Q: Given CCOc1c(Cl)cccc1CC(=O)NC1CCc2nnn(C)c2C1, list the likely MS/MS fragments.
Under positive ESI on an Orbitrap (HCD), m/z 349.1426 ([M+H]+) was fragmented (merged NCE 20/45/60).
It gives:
moderate [5-30%]	56.0492 [C3H6N+]; 67.0539; 79.0539; 84.0803 [C5H10N+]; 86.0596 [C4H8NO+]; 106.0648; 141.0097 [C7H6ClO+]; 151.0736; 169.0048 [C8H6ClO2+]; 178.0414 [C10H9ClN+]; 179.0923 [C8H11N4O+]; 196.1076
intense [30-100%]	93.0569 [C6H7N+]; 108.0803; 136.0865 [C7H10N3+]; 349.1422 [C17H22ClN4O2+]
